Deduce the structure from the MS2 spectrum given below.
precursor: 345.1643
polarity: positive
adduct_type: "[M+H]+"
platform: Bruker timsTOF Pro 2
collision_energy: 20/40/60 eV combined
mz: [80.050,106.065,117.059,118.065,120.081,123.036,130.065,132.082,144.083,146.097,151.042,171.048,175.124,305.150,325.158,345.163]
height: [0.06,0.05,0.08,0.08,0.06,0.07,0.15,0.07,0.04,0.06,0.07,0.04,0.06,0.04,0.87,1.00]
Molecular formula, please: C17H18F2N6
Proposed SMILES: c1cnccc1C1CCCN(c2ccc3nnc(C(F)F)n3n2)CC1
Putative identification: 1-[3-(difluoromethyl)-[1,2,4]triazolo[4,3-b]pyridazin-6-yl]-4-(pyridin-4-yl)azepane
